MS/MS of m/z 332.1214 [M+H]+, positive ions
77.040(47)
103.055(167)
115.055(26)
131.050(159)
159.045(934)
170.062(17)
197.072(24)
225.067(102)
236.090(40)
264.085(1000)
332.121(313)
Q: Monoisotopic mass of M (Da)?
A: 331.1132
Q: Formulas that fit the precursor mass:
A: C20H17N3S (-0.6 ppm), C12H21N5O2S2 (+1.4 ppm), C17H15F2N3O2 (+2.7 ppm), C11H17N5O7 (+4.0 ppm); 58 CHNOPSFCl formulas within 10 ppm
Q: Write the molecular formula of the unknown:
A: C17H15F2N3O2
Q: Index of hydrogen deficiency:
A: 11
Q: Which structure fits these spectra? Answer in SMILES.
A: O=C(c1oc2ccccc2c1Cn1cccn1)N1CC(F)C(F)C1
Q: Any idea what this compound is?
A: 1-({2-[(3R,4S)-3,4-difluoropyrrolidine-1-carbonyl]-1-benzofuran-3-yl}methyl)-1H-pyrazole
Q: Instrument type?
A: Bruker timsTOF Pro 2
Q: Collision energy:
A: 20/40/60 eV combined
Q: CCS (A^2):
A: 173.9
